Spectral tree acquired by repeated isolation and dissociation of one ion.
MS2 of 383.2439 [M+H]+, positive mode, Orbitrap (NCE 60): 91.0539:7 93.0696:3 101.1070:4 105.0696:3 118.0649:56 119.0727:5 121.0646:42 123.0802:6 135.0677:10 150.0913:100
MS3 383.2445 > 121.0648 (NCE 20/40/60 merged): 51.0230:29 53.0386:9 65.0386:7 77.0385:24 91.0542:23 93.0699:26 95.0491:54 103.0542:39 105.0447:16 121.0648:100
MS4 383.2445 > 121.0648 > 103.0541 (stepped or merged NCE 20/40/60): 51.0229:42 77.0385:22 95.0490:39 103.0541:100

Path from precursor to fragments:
C22H31N4O2+ -(C14H22N4O)-> C8H9O+ -(H2O)-> C8H7+
Which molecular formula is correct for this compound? C22H30N4O2
Identify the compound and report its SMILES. C1CN(C)CCN1C(CNC(=O)Nc1cccc(C)c1)c1ccc(OC)cc1
